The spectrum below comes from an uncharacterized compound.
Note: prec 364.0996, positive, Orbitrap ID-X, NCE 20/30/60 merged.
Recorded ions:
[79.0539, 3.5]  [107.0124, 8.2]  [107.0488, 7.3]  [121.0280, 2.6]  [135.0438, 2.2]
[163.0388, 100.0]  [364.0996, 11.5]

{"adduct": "[M+H-H2O]+", "formula": "C21H19NO4S", "rdbe": "13", "groups": "amide; alcohol; benzene ring; thiophene", "smiles": "O=C(NCC(O)c1ccc(-c2cccs2)cc1)c1cccc2c1OCCO2"}
